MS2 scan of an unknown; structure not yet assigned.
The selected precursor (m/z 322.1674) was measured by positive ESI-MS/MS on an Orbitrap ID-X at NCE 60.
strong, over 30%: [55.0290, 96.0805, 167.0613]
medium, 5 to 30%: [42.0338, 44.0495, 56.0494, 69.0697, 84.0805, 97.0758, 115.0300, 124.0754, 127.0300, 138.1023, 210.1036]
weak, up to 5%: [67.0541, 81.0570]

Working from [M+H]+: M = 322.1674 - 1.0073 = 321.1601 Da.
13 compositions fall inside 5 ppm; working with C15H20FN5O2 (+0.1 ppm; RDBE 8).
Sub-formulas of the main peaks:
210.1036 C10H13FN3O+, loss of C5H8N2O
167.0613 C8H8FN2O+, loss of C7H13N3O
127.0300 C5H4FN2O+, loss of C10H17N3O
115.0300 C4H4FN2O+, loss of C11H17N3O
96.0805 C6H10N+, loss of C9H11FN4O2
84.0805 C5H10N+, loss of C10H11FN4O2; tetrahydropyridinium (piperidine type)
55.0290 C2H3N2+, loss of C13H18FN3O2
44.0495 C2H6N+, loss of C13H15FN4O2
42.0338 C2H4N+, loss of C13H17FN4O2
Portions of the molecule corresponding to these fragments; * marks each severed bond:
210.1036 *CN1CCC(Oc2ncc(F)cn2)CC1
127.0300 *C(*)Oc1ncc(F)cn1
115.0300 *Oc1ncc(F)cn1
96.0805 *CN1CCC(*)CC1
Match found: C15H20FN5O2 / CC(C)c1noc(CN2CCC(Oc3ncc(F)cn3)CC2)n1
